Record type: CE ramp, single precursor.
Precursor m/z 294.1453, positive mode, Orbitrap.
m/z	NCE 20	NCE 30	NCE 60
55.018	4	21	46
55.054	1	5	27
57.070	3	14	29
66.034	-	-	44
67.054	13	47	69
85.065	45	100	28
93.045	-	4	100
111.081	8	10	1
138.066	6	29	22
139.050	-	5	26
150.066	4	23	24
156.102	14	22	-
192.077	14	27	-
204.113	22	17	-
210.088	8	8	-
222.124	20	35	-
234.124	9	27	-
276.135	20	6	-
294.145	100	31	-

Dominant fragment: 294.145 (C14H20N3O4+) at low energy, 93.045 (C5H5N2+) at high energy.
Q: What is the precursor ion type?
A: [M+H]+
Q: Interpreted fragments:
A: 276.135 C14H18N3O3+, 234.124 C12H16N3O2+, 222.124 C11H16N3O2+, 204.113 C11H14N3O+, 192.077 C9H10N3O2+, 156.102 C8H14NO2+, 150.066 C7H8N3O+, 138.066 C6H8N3O+
Q: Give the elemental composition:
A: C14H19N3O4
Q: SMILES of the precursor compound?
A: Cc1cc(C(=O)N(CCC(=O)O)CC2CCCO2)ncn1
